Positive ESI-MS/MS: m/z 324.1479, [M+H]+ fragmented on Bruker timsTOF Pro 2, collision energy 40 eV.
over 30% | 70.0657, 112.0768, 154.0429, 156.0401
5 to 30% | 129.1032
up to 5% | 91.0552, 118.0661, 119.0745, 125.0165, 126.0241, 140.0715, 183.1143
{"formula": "C16H22ClN3O2", "groups": "amide; aniline nitrogen; benzene ring; pyrrolidine; aryl chloride", "smiles": "CNC(=O)C1CCCN1C(=O)CCNc1ccc(C)c(Cl)c1"}
